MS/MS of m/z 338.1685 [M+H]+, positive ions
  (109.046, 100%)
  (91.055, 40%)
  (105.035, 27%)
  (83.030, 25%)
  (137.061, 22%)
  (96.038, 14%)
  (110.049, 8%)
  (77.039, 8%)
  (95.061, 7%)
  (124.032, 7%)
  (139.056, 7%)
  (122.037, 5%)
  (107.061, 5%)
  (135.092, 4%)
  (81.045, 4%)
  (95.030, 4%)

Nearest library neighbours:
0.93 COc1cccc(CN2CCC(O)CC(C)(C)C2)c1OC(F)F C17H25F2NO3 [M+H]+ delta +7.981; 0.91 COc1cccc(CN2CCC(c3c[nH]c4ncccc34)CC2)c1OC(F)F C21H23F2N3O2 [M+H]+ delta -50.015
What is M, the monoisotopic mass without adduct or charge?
337.1602
Candidate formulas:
C17H21F2N3O2 (+3.1 ppm), C11H24ClN7O3 (-5.0 ppm), C12H22ClF2N7 (+5.6 ppm); 35 CHNOPSFCl formulas within 10 ppm
State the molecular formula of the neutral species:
C17H21F2N3O2
PRECURSOR_FORMULA:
C17H22F2N3O2+
Annotated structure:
COc1cccc(CN2CCC(c3ccn[nH]3)CC2)c1OC(F)F
Which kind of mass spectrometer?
Bruker timsTOF Pro 2
Which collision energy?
60 eV
CCS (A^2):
170.1
